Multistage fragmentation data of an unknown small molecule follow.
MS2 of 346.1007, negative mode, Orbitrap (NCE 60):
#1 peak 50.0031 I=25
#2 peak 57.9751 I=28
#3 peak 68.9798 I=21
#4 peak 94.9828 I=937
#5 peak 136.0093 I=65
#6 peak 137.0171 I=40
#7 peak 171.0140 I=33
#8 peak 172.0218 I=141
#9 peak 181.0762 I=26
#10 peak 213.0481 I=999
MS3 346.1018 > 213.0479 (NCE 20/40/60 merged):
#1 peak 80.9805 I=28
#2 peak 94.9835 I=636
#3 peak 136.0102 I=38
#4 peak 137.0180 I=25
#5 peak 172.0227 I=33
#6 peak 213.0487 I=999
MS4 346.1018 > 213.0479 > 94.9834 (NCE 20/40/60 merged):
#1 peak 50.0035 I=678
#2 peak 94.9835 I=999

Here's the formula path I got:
C20H16N3OS- -(C8H7NO)-> C12H9N2S-
Question: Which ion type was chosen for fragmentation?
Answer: [M-H]-
Question: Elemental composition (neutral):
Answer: C20H17N3OS
Question: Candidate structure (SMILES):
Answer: Cc1ccccc1NC(=O)c1cc2c(C)nn(-c3ccccc3)c2s1
